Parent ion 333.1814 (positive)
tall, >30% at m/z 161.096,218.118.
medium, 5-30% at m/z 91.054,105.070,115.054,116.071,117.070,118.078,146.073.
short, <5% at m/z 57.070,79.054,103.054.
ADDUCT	[M+H]+
FORMULA	C18H24N2O4
SMILES	CC(C)(C)c1ccc(C(=O)NCC(=O)NC(C(=O)O)C2CC2)cc1
NAME	2-{2-[(4-tert-butylphenyl)formamido]acetamido}-2-cyclopropylacetic acid
INSTRUMENT	Orbitrap ID-X, MSn scans merged into one pseudo-MS2
COLLISION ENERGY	NCE 15/20/40/60 merged
